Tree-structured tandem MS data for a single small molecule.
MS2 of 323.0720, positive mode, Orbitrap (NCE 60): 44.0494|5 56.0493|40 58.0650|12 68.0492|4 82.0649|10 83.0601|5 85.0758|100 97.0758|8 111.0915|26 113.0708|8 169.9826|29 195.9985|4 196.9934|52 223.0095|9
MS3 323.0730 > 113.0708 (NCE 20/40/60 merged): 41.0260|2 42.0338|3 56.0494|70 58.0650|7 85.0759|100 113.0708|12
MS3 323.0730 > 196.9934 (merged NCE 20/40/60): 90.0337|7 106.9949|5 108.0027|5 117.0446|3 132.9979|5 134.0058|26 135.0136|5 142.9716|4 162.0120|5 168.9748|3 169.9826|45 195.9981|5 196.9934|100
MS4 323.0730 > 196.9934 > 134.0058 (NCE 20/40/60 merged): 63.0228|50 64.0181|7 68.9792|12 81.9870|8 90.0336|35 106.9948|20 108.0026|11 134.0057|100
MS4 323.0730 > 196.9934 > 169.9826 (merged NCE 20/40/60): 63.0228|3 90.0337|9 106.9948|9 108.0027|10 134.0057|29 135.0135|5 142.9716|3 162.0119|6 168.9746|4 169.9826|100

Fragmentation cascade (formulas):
C14H16ClN4OS+ -(C9H7ClN2S)-> C5H9N2O+
C14H16ClN4OS+ -(C6H10N2O)-> C8H6ClN2S+ -(CH2ClN)-> C7H4NS+
C14H16ClN4OS+ -(C6H10N2O)-> C8H6ClN2S+ -(CHN)-> C7H5ClNS+
Question: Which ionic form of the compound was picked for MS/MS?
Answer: [M+H]+
Question: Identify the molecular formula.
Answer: C14H15ClN4OS
Question: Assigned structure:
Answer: O=C1CN(C2CN(c3nc4c(Cl)cccc4s3)C2)CCN1
